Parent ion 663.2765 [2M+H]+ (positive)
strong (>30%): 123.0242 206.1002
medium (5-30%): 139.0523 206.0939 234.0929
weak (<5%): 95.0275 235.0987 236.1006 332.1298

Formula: C17H18FN3O3
Smiles: Cc1cc(NC(=O)C2CCN(C(=O)c3ccccc3F)CC2)no1
Instrument: Bruker timsTOF Pro 2
Collision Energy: 60 eV
Ccs: 255.1
